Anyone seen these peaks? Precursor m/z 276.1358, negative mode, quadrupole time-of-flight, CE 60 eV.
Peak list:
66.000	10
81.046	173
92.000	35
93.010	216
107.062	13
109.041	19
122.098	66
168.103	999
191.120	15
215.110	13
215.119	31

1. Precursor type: [M-H]-
2. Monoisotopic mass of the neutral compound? 277.1426
3. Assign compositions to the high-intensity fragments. 215.119 C13H15N2O-; 168.103 C9H14NO2-; 122.098 C8H12N-; 93.010 C4HN2O-; 92.000 C4N2O-; 81.046 C4H5N2-
4. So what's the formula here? C14H19N3O3
5. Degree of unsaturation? 7
6. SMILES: Cc1[nH]ncc1C(=O)N1C(C(=O)O)CC2CCCCC21
